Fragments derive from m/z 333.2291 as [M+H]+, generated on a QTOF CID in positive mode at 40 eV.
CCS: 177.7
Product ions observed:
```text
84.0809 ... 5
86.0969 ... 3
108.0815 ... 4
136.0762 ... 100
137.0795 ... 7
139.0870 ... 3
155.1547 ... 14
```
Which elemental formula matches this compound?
C18H28N4O2
Annotation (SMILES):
Cc1ccc(CNC(=O)N2CCN(C3CC3)CC(C)C2)c(=O)n1C
Assigned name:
4-cyclopropyl-N-[(1,6-dimethyl-2-oxo-1,2-dihydropyridin-3-yl)methyl]-6-methyl-1,4-diazepane-1-carboxamide
